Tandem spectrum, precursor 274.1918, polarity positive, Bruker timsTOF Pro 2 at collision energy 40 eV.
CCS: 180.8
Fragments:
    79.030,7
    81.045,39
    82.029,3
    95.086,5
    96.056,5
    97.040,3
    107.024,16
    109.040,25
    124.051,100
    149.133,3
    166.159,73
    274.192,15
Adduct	[M+H]+
Neutral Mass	273.1841
Precursor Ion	C16H24N3O+
Fragments	166.159 C11H20N+, 124.051 C5H6N3O+, 109.040 C5H5N2O+, 107.024 C5H3N2O+, 96.056 C4H6N3+, 95.086 C7H11+, 81.045 C4H5N2+, 79.030 C4H3N2+
Formula	C16H23N3O
Rdbe	7
Groups	amide
Smiles	C1CC(NC(=O)c2ccnnc2)CCC12CCCCC2
